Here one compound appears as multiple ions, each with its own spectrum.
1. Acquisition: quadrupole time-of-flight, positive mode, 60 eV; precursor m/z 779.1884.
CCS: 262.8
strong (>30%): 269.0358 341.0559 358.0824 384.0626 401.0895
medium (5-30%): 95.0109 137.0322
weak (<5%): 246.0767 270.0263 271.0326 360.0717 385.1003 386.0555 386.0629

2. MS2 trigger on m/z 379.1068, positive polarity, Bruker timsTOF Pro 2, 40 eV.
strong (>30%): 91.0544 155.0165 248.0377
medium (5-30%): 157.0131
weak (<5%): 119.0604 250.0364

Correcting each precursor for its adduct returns 378.0996 from 779.1884 as [2M+Na]+; 378.0995 from 379.1068 as [M+H]+.
- Anyone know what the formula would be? C16H18N4O5S
- For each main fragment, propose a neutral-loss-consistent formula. from the [2M+Na]+ precursor, 384.0626 C16H15N3NaO5S+; 269.0358 C12H10N2NaO2S+; 137.0322 C4H6N2NaO2+
- Tentative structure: Cc1ccc(S(=O)(=O)n2ccc(C(=O)NCCC(=O)NC(N)=O)c2)cc1
